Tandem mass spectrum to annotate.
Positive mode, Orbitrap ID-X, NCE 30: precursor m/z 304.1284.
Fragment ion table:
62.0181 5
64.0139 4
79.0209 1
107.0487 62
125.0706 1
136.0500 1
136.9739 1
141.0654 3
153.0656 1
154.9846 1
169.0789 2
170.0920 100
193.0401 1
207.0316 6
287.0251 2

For [M+H]+ the neutral molecule weighs 304.1284 - 1.0073 = 303.1211.
5 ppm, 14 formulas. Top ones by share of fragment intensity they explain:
C10H18ClN7O2 +0.2 ppm, 88%
C9H18N7O3P +0.8 ppm, 88%
C13H19F2N3OS -1.9 ppm, 38%
C15H17N3O4 -2.6 ppm, 88%
Rather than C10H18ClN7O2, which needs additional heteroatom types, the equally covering C15H17N3O4 is selected (-2.6 ppm, RDBE 9).
Given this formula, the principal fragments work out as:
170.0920 C7H12N3O2+, loss of C8H6O2
107.0487 C7H7O+, loss of C8H11N3O3; hydroxybenzyl
Pieces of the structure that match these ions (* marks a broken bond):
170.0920 *N1CCCC2(C1)NC(=O)NC2=O
107.0487 *Cc1ccc(O)cc1
Conclusion: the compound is O=C1NC(=O)C2(CCCN(C(=O)Cc3ccc(O)cc3)C2)N1, formula C15H17N3O4.
